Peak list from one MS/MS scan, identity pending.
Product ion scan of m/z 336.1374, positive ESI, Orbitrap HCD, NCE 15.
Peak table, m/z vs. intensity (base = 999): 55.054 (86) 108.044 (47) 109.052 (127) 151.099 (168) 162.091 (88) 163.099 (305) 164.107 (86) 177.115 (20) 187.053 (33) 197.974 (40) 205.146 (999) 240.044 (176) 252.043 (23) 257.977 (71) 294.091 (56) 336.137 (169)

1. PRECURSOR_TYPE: [M+H]+
2. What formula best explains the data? C16H21N3O3S
3. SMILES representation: CC(C)Oc1ccccc1NS(=O)(=O)c1ccnn1C1CCC1
